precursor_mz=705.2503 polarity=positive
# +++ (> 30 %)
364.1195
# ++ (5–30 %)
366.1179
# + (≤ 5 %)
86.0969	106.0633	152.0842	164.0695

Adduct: [2M+Na]+
Neutral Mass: 341.1297
Formula: C16H23NO5S
Fragments: 364.1195 C16H23NNaO5S+
Smiles: CCN(C(=O)CS(=O)(=O)c1cc(OC)c(OC)cc1C)C1CC1
Instrument: Bruker timsTOF Pro 2
Collision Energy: 60 eV
Ccs: 267.6
